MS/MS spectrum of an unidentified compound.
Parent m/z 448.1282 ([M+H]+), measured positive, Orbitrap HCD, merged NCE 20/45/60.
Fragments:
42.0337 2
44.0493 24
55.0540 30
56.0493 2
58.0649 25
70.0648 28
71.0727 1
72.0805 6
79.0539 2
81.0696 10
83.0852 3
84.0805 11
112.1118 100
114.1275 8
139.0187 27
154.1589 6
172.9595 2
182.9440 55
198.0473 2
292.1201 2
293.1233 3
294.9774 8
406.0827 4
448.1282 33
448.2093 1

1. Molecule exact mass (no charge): 447.1209
2. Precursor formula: C23H28BrFNO2+
3. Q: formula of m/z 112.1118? C7H14N+
4. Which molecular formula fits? C23H27BrFNO2
5. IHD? 10
6. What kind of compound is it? Benzene and substituted derivatives / Benzophenones
7. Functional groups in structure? ketone; tertiary amine; benzene ring; aryl fluoride; aryl bromide
8. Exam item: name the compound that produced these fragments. Ro 48-8071
9. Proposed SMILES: C=CCN(C)CCCCCCOc1ccc(C(=O)c2ccc(Br)cc2)c(F)c1
